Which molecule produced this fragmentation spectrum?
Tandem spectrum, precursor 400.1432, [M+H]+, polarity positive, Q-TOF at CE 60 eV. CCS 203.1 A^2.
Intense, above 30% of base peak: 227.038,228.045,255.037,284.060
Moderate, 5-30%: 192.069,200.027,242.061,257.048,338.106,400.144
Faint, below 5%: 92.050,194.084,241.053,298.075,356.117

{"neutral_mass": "399.1350", "precursor_ion": "C21H23ClN3O3+", "fragments": "338.106 C19H17ClN3O+, 284.060 C15H11ClN3O+, 257.048 C14H10ClN2O+, 227.038 C13H8ClN2+, 192.069 C13H8N2+", "formula": "C21H22ClN3O3", "rdbe": "12", "groups": "amide; alcohol; benzene ring; piperidine; imidazole; aryl chloride", "smiles": "O=C(c1ccc2ncn(-c3ccc(Cl)cc3)c2c1)N1CCC(OCCO)CC1"}
